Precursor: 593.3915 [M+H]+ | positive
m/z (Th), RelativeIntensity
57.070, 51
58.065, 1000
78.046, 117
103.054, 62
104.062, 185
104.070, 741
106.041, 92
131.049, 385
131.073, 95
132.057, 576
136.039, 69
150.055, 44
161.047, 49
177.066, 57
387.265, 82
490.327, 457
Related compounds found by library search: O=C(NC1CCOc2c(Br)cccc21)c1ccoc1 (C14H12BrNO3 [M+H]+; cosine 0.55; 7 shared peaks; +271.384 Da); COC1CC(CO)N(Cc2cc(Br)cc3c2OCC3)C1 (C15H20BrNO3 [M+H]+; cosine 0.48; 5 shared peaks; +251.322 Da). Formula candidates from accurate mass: C31H52N4O7 (+1.1 ppm), C27H56F3N2O6P (+2.4 ppm), C32H50F6N2O (+2.5 ppm), C29H54F6N2OS (-3.2 ppm), C28H56N4O7S (-4.6 ppm); 98 CHNOPSFCl formulas within 5 ppm. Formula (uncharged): C31H52N4O7. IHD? 8. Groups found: ester, amide, tertiary amine, nitro, benzene ring, long alkyl chain. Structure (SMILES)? CCCCCCCCCCCCCC(=O)NC(COC(=O)CN(C)C)C(OC(=O)CN(C)C)c1ccc([N+](=O)[O-])cc1. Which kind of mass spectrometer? Orbitrap ID-X, MSn scans merged into one pseudo-MS2. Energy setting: merged NCE 15/20/40/60.
